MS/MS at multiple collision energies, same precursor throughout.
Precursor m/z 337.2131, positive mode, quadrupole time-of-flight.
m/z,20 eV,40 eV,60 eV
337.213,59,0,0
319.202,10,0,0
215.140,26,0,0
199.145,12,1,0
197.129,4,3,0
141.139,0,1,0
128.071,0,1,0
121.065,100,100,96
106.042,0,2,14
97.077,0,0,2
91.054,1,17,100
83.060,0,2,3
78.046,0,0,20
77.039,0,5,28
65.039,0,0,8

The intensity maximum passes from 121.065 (C8H9O+) at low energy to 91.054 (C7H7+) at high energy.
1. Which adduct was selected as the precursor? [M+H]+
2. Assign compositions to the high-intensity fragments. 215.140 C10H19N2O3+; 199.145 C10H19N2O2+; 121.065 C8H9O+; 106.042 C7H6O+; 91.054 C7H7+; 78.046 C6H6+; 77.039 C6H5+
3. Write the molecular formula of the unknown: C18H28N2O4
4. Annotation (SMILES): COc1cccc(COCC(=O)N2CCN(CC(C)(C)O)CC2)c1
